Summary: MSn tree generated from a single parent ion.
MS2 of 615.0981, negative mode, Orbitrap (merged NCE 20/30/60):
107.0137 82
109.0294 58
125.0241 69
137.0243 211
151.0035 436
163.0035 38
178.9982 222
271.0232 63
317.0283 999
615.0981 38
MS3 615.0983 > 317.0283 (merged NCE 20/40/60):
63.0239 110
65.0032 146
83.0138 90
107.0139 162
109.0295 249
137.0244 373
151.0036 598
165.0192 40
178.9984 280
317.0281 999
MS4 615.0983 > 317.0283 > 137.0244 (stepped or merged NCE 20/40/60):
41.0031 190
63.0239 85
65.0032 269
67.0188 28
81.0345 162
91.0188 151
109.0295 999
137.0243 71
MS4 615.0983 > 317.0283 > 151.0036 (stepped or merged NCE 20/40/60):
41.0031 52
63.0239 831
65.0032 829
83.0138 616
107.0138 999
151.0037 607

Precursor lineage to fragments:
C28H23O16- -(C13H14O8)-> C15H9O8- -(C8H4O5)-> C7H5O3-
C28H23O16- -(C13H14O8)-> C15H9O8- -(C8H6O4)-> C7H3O4-
1. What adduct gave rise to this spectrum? [M-H]-
2. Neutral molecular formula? C28H24O16
3. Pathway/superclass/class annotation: Shikimates and Phenylpropanoids > Flavonoids > Flavonols
4. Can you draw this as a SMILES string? CC1OC(Oc2c(-c3cc(O)c(O)c(O)c3)oc3cc(O)cc(O)c3c2=O)C(OC(=O)c2cc(O)c(O)c(O)c2)C(O)C1O
5. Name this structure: Gallomyricitrin
6. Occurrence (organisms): Phedimus selskianus, Morella rubra
